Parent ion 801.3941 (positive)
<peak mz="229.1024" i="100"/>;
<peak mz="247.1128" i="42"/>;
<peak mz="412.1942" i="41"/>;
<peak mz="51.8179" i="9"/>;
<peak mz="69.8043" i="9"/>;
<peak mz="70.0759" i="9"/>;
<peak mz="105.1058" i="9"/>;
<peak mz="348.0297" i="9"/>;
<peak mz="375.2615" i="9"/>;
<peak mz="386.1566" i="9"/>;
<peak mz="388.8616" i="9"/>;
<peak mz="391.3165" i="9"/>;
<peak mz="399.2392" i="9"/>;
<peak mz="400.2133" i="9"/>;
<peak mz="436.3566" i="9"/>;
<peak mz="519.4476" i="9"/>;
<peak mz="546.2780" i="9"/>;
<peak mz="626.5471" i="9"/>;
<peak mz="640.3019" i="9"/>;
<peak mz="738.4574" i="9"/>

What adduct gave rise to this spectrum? [2M+Na]+
Elemental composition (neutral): C17H26F3N5O2
Groups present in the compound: methoxy; urea; piperidine; trifluoromethyl
Best-matching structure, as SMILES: CC(C)c1nnc2n1CC(NC(=O)N1CCC(OC)(C(F)(F)F)CC1)CC2
MS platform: Bruker timsTOF Pro 2
CE: 60 eV
CCS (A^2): 288.4
